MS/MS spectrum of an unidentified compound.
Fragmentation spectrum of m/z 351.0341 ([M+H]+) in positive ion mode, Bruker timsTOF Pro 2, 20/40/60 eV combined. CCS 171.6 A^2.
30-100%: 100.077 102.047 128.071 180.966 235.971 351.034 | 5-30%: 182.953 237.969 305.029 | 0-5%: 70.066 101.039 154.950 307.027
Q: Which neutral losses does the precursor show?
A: CH2O2 (formic acid (or H2O + CO)) to 305.029
Q: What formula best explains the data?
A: C15H15BrN2O3
Q: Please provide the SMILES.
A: O=C(O)C1CCCN1Cc1ncc(-c2ccccc2Br)o1
Q: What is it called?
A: 1-{[5-(2-bromophenyl)-1,3-oxazol-2-yl]methyl}pyrrolidine-2-carboxylic acid
